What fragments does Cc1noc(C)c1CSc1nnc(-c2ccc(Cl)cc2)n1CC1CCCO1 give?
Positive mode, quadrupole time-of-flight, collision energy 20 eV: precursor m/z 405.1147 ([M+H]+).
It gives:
INTERMEDIATE (5 to 30%)	110.061, 308.062
DOMINANT (over 30%)	296.063, 405.116
